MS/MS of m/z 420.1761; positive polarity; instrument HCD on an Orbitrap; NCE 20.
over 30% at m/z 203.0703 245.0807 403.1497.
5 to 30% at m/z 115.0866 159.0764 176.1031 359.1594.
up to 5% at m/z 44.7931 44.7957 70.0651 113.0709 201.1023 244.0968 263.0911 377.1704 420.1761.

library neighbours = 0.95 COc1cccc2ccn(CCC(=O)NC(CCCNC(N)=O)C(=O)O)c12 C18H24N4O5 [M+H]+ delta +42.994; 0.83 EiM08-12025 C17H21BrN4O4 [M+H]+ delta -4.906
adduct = [M+H]+
formula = C20H25N3O7
precursor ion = C20H26N3O7+
fragments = 403.1497 C20H23N2O7+; 245.0807 C14H13O4+; 203.0703 C12H11O3+; 159.0764 C6H11N2O3+; 115.0866 C5H11N2O+
smiles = COc1cc2oc(=O)cc(C)c2cc1CCC(=O)NC(CCCNC(N)=O)C(=O)O
name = EiM08-08815
